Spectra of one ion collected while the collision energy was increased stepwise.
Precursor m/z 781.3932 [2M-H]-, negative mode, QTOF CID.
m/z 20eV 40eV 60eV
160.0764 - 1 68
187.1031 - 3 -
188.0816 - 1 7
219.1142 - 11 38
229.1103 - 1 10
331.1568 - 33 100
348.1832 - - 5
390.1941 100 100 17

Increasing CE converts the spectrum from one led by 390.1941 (C22H24N5O2-) to one led by 331.1568 (C20H19N4O-).
Fragments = 390.1941 C22H24N5O2-; 331.1568 C20H19N4O-; 219.1142 C12H15N2O2-; 160.0764 C10H10NO-
Formula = C22H25N5O2
Smiles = c1ccc(C(NC(=O)CC(NC(C)=O)c2ccc(C)cc2)c2n[nH]c(C)n2)cc1
